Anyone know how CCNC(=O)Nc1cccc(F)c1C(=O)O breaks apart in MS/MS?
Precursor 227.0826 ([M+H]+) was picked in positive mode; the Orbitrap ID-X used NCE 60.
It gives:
44.0129=2
63.0226=15
80.0490=6
83.0287=16
90.0334=11
108.0440=32
110.0396=65
124.0388=4
138.0345=100
164.0138=2
182.0807=3
